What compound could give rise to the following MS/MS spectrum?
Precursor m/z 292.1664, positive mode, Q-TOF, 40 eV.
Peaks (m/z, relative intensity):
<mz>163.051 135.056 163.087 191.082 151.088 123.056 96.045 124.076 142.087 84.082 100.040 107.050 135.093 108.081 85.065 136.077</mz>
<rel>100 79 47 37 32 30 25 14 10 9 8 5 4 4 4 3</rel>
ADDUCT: [M+H]+
FRAGMENTS: 191.082 C10H11N2O2+; 163.087 C9H11N2O+; 163.051 C8H7N2O2+; 151.088 C8H11N2O+; 135.056 C7H7N2O+
FORMULA: C15H21N3O3
RDBE: 7
GROUPS: amide; pyrimidine
SMILES: O=C(Cn1cnc(C2CCC2)cc1=O)NCC1CCCO1
